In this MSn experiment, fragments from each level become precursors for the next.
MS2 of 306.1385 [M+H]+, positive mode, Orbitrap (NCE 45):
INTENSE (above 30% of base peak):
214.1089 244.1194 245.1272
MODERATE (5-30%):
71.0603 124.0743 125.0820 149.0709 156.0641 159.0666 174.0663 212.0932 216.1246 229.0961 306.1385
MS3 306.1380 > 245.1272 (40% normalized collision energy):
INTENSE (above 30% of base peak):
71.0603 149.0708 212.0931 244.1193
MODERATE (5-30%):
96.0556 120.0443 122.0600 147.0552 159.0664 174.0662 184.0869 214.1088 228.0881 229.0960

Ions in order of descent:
C14H20N5OS+ -(C2H5S)-> C12H15N5O+
Q: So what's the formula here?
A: C14H19N5OS
Q: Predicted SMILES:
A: CCSC(C)c1nc(N)nc(Nc2ccccc2OC)n1
Q: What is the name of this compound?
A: 6-[1-(ethylsulfanyl)ethyl]-N-(2-methoxyphenyl)-1,3,5-triazine-2,4-diamine
